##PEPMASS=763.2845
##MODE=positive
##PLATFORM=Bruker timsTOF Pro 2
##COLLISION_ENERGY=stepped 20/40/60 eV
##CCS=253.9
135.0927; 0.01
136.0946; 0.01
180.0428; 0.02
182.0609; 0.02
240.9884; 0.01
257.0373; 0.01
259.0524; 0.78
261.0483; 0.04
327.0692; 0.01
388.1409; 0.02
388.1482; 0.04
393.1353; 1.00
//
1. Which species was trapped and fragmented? [2M+Na]+
2. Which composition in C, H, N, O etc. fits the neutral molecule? C19H22N4O2S
3. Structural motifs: sulfonamide; benzene ring; pyridine; pyrazole
4. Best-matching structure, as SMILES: CN(C1CCCc2c1cnn2C)S(=O)(=O)Cc1cccc2cccnc12
5. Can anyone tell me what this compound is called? N-methyl-N-(1-methyl-4,5,6,7-tetrahydro-1H-indazol-4-yl)-1-(quinolin-8-yl)methanesulfonamide
